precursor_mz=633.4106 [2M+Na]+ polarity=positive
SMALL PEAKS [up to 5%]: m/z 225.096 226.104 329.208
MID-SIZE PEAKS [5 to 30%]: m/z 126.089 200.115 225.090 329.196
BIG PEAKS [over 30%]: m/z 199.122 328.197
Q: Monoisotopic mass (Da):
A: 305.2103
Q: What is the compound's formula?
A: C17H27N3O2
Q: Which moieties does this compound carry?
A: alcohol; urea; pyridine
Q: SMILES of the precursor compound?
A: CC(C)C(CO)NC(=O)NC(c1ccccn1)C1CCCC1
Q: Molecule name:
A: 1-[cyclopentyl(pyridin-2-yl)methyl]-3-[(2S)-1-hydroxy-3-methylbutan-2-yl]urea
Q: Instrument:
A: Bruker timsTOF Pro 2
Q: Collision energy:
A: 60 eV
Q: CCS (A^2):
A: 258.7
